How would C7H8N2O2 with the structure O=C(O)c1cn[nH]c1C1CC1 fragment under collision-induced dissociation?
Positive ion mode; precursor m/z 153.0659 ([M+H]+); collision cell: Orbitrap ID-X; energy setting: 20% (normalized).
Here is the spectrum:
(153.0659 344)
(135.0552 1000)
(125.0708 43)
(125.0344 94)
(107.0602 279)
(81.0445 33)
(80.0492 108)
